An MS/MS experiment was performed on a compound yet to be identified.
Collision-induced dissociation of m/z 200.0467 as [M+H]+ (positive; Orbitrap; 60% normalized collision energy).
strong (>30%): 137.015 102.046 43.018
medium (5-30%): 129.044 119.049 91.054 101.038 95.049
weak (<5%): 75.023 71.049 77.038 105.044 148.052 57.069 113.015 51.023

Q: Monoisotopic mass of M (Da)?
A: 199.0400
Q: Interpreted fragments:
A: 137.015 C8H6Cl+, 102.046 C8H6+, 43.018 C2H3O+
Q: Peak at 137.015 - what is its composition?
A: C8H6Cl+
Q: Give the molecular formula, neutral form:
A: C9H10ClNO2
Q: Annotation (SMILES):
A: CC(N)(C(=O)O)c1ccc(Cl)cc1
